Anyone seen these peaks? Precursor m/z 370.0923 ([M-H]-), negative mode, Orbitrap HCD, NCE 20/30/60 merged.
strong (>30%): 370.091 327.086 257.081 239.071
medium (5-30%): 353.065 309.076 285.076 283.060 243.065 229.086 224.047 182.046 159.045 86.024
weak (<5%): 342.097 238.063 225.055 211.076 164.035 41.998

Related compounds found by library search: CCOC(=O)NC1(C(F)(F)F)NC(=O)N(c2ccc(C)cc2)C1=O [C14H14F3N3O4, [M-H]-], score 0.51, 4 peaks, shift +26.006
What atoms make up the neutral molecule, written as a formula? C19H17NO7
Q: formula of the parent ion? C19H16NO7-
What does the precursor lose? H3N (ammonia) to 353.065, CHNO (isocyanic acid) to 327.086
SMILES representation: NC(=O)C1=C(O)C2(O)C(=O)C3=C(O)c4c(O)cccc4CC3CC2CC1=O
Give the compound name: Incyclinide
